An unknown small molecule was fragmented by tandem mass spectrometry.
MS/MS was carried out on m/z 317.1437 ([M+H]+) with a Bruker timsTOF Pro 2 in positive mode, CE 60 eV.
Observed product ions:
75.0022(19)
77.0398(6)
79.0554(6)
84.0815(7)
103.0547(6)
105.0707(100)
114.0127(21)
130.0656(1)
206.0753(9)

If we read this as [M+H]+, the neutral should be 317.1437 - 1.0073 = 316.1364 Da.
Elemental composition C16H20N4OS (+2.0 ppm, RDBE 9), picked from 43 formulas within 10 ppm.
Observed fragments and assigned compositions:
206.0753 C10H12N3S+, loss of C6H9NO
114.0127 C3H4N3S+, loss of C13H17NO
105.0707 C8H9+, loss of C8H12N4OS
103.0547 C8H7+, loss of C8H14N4OS
84.0815 C5H10N+, loss of C11H11N3OS
Taken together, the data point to 2-[(cyclopropylmethyl)amino]-N-{5-[(4-methylphenyl)methyl]-1,3,4-thiadiazol-2-yl}acetamide (C16H20N4OS; c1cc(C)ccc1Cc1nnc(NC(=O)CNCC2CC2)s1).
